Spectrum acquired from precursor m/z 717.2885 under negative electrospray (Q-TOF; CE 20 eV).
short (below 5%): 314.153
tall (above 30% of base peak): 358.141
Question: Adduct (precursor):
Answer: [2M-H]-
Question: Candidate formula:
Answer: C18H21N3O5
Question: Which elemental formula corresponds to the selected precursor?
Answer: C36H41N6O10-
Question: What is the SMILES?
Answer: COc1cc2c(cc1OC)C(CC(=O)O)N(C(=O)Cn1cccn1)CC2
